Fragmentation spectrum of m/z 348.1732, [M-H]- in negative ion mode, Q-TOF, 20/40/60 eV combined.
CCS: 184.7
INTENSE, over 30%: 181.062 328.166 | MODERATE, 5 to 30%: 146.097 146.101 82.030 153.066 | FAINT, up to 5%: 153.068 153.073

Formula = C18H24FN3O3
Rdbe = 8
Smiles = c1cccc(C(C)(C)CNC(=O)CN2CCN(CC)C(=O)C2=O)c1F
